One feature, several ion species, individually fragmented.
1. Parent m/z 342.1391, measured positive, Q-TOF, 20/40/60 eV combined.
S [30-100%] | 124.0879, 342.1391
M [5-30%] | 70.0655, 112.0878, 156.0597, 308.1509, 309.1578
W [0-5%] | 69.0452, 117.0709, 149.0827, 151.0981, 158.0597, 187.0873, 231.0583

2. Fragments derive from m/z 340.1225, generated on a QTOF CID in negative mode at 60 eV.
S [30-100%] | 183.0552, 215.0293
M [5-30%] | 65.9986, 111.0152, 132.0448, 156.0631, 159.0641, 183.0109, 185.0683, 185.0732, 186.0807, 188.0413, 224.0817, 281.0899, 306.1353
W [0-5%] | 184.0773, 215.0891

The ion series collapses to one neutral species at 341.1318 from 342.1391 as [M+H]+; 341.1298 from 340.1225 as [M-H]-.
Elemental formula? C17H19N5OS. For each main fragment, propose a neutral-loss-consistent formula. from the [M-H]- precursor, 215.0293 C11H7N2OS-; 188.0413 C10H8N2S-; 185.0732 C11H9N2O-; 183.0552 C11H7N2O-. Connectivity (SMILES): CCc1nnc(CSc2nc(=O)c(C)c(-c3ccccc3)[nH]2)n1C.
